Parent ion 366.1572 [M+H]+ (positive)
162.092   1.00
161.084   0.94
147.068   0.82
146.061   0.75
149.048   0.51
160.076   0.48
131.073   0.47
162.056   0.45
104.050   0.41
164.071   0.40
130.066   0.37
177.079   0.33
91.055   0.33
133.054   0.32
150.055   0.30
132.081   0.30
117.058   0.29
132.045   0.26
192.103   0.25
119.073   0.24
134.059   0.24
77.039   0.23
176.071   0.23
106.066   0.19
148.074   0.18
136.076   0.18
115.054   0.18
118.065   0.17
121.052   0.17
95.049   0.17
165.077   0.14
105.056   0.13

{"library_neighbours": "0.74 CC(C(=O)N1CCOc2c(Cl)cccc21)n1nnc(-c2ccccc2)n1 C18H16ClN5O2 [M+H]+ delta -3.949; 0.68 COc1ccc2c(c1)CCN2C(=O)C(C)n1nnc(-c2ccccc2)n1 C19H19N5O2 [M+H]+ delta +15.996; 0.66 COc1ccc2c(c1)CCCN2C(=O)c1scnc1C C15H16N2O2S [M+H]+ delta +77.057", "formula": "C19H19N5O3", "fragments": "162.092 C10H12NO+, 161.084 C8H9N4+, 149.048 C6H5N4O+, 147.068 C7H7N4+, 146.061 C9H8NO+", "groups": "amide, methoxy, benzene ring", "smiles": "COc1ccc2c(c1)N(C(=O)C(C)n1nnc(-c3ccccc3)n1)CCO2", "instrument": "Bruker timsTOF Pro 2", "collision_energy": "60 eV", "ccs": "189.1"}
